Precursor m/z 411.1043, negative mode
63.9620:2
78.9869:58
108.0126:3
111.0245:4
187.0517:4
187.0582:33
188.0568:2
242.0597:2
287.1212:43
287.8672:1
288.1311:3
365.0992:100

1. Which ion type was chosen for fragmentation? [M+HCOO]-
2. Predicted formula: C17H19FN2O4S
3. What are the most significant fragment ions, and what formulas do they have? 365.0992 C17H18FN2O4S-, 287.1212 C16H16FN2O2-, 78.9869 CH3O2S-
4. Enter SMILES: CN(CC(=O)NCc1ccc(Oc2ccc(F)cc2)cc1)S(C)(=O)=O
5. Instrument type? Bruker timsTOF Pro 2
6. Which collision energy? stepped 20/40/60 eV
7. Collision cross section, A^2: 197.4
